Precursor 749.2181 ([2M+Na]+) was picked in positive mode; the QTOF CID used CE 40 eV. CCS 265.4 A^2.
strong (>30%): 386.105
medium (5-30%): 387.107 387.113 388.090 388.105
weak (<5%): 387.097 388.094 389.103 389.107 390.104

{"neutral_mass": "363.1150", "formula": "C18H19ClFN3O2", "precursor_ion": "C36H38Cl2F2N6NaO4+"}
